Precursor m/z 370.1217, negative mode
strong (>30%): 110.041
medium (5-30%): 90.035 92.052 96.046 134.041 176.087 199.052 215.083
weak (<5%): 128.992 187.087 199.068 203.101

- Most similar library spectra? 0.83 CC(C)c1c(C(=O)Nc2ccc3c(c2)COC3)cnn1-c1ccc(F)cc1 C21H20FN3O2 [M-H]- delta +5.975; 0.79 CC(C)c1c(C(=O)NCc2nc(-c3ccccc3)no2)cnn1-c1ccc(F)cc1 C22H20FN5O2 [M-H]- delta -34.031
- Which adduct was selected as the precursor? [M-H]-
- Candidate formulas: C13H26ClN3O5S (+2.2 ppm), C19H18FN3O4 (+2.3 ppm), C16H22ClF4NO2 (+3.9 ppm), C12H21N9OS2 (-5.6 ppm); 94 CHNOPSFCl formulas within 10 ppm
- Deduce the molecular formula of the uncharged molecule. C19H18FN3O4
- Best-matching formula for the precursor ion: C19H17FN3O4-
- Number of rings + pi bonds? 12
- Canonical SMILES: CC(C)c1c(C(=O)NCc2ccc(C(=O)O)o2)cnn1-c1ccc(F)cc1
- Instrument: Bruker timsTOF Pro 2
- Energy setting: 60 eV
- CCS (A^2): 199.5
